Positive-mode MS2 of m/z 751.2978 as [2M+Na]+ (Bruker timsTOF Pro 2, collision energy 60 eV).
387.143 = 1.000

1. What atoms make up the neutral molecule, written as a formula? C20H20N4O3
2. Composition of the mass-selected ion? C40H40N8NaO6+
